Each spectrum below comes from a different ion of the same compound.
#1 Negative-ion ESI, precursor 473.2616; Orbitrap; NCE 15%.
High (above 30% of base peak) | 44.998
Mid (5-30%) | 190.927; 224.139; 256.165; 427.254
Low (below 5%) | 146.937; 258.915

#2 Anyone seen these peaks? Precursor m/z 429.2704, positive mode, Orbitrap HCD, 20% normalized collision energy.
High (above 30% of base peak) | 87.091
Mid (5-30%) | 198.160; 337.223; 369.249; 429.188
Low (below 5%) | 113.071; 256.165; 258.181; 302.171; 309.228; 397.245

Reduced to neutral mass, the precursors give 428.2634 from 473.2616 as [M+HCOO]-; 428.2631 from 429.2704 as [M+H]+.
- Molecular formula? C20H36N4O6
- Assign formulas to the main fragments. from the [M+H]+ precursor, 369.249 C18H33N4O4+; 337.223 C17H29N4O3+; 198.160 C10H20N3O+; 113.071 C5H9N2O+; 87.091 C4H11N2+
- SMILES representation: CCC(C)C(NC(=O)N1CCN(C(=O)NC(C(=O)OC)C(C)CC)CC1)C(=O)OC
